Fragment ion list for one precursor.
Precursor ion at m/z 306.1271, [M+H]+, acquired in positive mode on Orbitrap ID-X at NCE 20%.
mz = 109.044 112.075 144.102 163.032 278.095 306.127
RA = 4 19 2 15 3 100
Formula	C15H19N3O2S
Smiles	COCCCNC(=O)C1CN(c2nc3ccccc3s2)C1
